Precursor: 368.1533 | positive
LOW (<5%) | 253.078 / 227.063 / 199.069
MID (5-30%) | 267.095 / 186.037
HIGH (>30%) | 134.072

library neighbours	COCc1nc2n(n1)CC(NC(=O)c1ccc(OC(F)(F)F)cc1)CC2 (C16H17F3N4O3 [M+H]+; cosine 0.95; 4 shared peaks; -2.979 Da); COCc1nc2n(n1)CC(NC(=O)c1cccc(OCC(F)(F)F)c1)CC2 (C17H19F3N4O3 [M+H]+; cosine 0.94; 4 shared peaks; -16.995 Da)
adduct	[M+H]+
candidate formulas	C16H19F2N5O3 (+1.2 ppm), C11H22F5N5OS (-1.4 ppm), C19H27ClNO2P (-2.1 ppm), C13H26ClF4N3S (-3.2 ppm); 74 CHNOPSFCl formulas within 10 ppm
formula	C16H19F2N5O3
precursor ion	C16H20F2N5O3+
fragments	186.037 C8H6F2NO2+
rdbe	9
smiles	FC(F)COc1ccc(C(=O)NC2CCc3nc(COC)nn3C2)cn1
instrument	Bruker timsTOF Pro 2
collision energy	40 eV
ccs	193.1
